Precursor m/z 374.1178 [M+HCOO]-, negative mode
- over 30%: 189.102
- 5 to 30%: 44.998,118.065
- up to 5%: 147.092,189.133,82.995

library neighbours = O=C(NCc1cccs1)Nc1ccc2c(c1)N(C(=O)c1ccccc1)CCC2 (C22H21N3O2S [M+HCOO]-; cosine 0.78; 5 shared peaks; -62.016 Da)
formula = C17H19N3O2S
groups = amide, urea, benzene ring, thiophene
smiles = CC(=O)N1CCc2ccc(NC(=O)NCc3cccs3)cc2C1
instrument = Orbitrap ID-X
collision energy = NCE 60
